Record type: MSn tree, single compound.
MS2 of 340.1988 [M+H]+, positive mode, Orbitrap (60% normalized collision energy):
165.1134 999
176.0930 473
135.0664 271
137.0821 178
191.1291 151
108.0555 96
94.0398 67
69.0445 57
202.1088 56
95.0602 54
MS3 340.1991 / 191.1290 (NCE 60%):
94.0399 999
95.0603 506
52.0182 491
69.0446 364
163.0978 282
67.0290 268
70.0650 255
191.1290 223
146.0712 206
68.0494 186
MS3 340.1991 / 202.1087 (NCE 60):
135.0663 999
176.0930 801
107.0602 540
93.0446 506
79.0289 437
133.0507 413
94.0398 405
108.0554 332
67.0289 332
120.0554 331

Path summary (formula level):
C16H22N9+, minus C6H7N5 gives C10H15N4+
C16H22N9+, minus C6H10N4 gives C10H12N5+
1. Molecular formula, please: C16H21N9
2. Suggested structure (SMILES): CCNc1ccnc(N2CCN(c3nccn4c(C)nnc34)CC2)n1
